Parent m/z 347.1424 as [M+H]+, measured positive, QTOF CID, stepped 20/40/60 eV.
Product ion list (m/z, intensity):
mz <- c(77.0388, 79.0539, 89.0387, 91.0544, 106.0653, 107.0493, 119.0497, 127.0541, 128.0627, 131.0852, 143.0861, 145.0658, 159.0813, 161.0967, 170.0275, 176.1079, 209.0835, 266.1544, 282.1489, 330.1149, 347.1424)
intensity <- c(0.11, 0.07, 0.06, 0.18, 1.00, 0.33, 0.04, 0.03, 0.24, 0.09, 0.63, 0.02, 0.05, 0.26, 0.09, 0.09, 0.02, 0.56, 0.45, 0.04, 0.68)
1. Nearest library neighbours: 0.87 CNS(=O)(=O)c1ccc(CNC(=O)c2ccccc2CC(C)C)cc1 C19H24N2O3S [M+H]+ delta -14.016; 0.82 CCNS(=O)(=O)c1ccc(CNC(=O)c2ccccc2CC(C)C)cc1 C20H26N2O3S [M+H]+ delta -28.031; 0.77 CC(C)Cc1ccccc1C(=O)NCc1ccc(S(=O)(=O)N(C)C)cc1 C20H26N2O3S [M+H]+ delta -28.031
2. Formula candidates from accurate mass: C18H22N2O3S (0.0 ppm), C13H25F3N2OS2 (-2.6 ppm), C15H20F6O2 (-4.7 ppm), C19H23O4P (+5.0 ppm), C20H20F2O3 (-8.5 ppm); 76 CHNOPSFCl formulas within 10 ppm
3. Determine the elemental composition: C18H22N2O3S
4. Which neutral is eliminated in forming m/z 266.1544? H3NO2S
5. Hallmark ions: 91.0544 = benzyl/tropylium; 77.0388 = phenyl
6. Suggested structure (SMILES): CC(C)Cc1ccccc1C(=O)NCc1ccc(S(N)(=O)=O)cc1
